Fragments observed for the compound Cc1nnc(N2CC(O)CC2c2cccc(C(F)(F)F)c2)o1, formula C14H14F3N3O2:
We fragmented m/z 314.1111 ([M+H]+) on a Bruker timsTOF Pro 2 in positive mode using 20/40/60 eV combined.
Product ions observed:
STRONG (>30%) | 142.0615 [C5H8N3O2+]	177.0515 [C11H7F2+]	314.1118 [C14H15F3N3O2+]
MEDIUM (5-30%) | 83.0241 [C3H3N2O+]	128.0621	296.1002 [C14H13F3N3O+]
WEAK (<5%) | 212.0682 [C11H9F3N+]
CCS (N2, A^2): 166.6
